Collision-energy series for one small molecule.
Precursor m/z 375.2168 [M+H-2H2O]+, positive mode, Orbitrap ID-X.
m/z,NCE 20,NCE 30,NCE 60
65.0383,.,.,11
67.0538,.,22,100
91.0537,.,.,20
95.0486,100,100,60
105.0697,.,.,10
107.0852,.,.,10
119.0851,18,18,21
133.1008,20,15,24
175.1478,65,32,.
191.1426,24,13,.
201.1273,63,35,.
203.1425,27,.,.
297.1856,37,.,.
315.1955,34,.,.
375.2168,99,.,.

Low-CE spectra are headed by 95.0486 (C6H7O+); high-CE spectra are headed by 67.0538 (C5H7+).
- Determine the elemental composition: C22H34O7
- What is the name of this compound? Isoforskolin
- What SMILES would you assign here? C=CC1(C)CC(=O)C2(O)C(C)(O1)C(O)C(OC(C)=O)C1C(C)(C)CCC(O)C12C
